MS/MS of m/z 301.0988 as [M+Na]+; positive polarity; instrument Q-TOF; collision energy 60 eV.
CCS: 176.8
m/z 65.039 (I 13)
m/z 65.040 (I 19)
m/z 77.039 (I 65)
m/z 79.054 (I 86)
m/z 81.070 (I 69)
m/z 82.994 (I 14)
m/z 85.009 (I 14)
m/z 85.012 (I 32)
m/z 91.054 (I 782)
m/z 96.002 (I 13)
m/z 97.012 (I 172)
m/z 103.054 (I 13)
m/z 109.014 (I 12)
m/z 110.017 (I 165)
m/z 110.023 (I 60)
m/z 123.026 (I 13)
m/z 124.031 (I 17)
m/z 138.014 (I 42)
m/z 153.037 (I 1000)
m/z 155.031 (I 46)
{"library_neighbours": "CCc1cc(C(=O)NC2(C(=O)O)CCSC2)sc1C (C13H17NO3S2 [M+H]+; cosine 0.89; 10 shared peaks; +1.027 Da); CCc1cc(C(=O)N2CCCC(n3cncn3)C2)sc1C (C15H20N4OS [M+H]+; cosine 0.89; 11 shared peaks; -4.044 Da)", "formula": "C14H18N2O2S", "fragments": "153.037 C8H9OS+; 138.014 C7H6OS+; 110.017 C6H6S+; 97.012 C5H5S+", "rdbe": "7", "smiles": "CN(Cc1cc(C)on1)C(=O)c1cc(CC)c(C)s1"}
